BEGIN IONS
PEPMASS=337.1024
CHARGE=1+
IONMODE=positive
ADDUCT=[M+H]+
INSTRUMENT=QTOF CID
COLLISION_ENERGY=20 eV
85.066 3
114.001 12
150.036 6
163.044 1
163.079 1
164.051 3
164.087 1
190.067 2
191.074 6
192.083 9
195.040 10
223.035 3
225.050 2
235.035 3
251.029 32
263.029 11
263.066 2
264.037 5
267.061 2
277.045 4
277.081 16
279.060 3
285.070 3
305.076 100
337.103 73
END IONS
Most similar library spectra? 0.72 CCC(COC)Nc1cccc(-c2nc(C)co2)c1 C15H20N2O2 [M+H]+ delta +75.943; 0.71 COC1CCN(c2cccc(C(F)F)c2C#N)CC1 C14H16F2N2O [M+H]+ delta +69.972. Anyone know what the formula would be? C16H17FN2O3S. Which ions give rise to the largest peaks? 305.076 C15H14FN2O2S+; 277.081 C14H14FN2OS+; 251.029 C11H8FN2O2S+. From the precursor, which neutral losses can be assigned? CH4O (methanol) to 305.076. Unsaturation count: 9. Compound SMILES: COC(C(=O)Nc1ccc(Oc2nc(C)cs2)c(F)c1)C1CC1.
